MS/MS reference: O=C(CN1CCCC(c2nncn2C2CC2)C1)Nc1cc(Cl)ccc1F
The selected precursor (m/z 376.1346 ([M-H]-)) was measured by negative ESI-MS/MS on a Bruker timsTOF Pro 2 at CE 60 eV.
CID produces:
151.990	100
116.014	28
96.057	7
166.007	5
74.005	5
144.002	3
81.034	3
193.017	3
CCS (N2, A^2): 185.9
